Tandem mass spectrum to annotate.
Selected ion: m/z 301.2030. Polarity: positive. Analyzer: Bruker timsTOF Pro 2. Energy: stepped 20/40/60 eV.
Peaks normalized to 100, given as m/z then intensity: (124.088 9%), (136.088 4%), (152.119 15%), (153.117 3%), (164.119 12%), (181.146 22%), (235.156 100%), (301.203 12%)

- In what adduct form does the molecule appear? [M+H]+
- Give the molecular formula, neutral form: C17H24N4O
- What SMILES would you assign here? CCn1cnnc1C1CCCN(C(=O)C2CC3C=CC2C3)C1
